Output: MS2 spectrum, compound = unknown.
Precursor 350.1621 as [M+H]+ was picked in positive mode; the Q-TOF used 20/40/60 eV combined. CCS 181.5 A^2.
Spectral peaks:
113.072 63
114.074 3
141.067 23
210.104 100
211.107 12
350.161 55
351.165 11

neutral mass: 349.1539
precursor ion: C19H20N5O2+
fragments: 210.104 C13H12N3+, 141.067 C6H9N2O2+, 113.072 C5H9N2O+
formula: C19H19N5O2
rdbe: 13
groups: amide; urea; benzene ring; imidazole
name: N-[3-(1H-1,3-benzodiazol-2-yl)phenyl]-2-(2-oxo-1,3-diazinan-1-yl)acetamide
smiles: O=C1NCCCN1CC(=O)Nc1cccc(-c2nc3ccccc3[nH]2)c1
